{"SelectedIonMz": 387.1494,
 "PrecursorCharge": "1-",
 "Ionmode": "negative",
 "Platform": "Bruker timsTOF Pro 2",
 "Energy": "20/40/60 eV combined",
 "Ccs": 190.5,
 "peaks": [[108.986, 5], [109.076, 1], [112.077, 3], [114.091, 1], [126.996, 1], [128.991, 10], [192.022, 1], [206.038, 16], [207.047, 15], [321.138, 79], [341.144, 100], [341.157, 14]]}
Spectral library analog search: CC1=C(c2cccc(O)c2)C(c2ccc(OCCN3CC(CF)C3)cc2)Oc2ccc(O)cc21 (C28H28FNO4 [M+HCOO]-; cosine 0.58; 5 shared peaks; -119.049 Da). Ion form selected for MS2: [M+HCOO]-. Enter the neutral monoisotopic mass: 342.1510. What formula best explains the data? C17H24ClFN2O2. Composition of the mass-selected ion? C18H25ClFN2O4-. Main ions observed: 341.144 C17H23ClFN2O2-, 321.138 C17H22ClN2O2-, 206.038 C11H9ClNO-, 128.991 C6H3ClF-, 112.077 C6H10NO-, 108.986 C6H2Cl-. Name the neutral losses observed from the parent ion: CH2O2 (formic acid from the adduct) to 341.144. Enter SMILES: CC(C)C(NC(=O)N1CCCC(CO)C1)c1ccc(Cl)cc1F. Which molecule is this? N-[1-(4-chloro-2-fluorophenyl)-2-methylpropyl]-3-(hydroxymethyl)piperidine-1-carboxamide.
